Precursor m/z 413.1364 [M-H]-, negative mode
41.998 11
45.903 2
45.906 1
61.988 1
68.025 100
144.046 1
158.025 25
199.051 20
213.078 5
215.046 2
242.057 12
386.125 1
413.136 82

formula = C22H18N6O3
rdbe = 17
groups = amide; benzene ring; pyridine; furan
smiles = Cc1noc2nc(-c3ccco3)cc(C(=O)NCc3ccccc3Cn3cncn3)c12
instrument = Orbitrap ID-X
collision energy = NCE 20
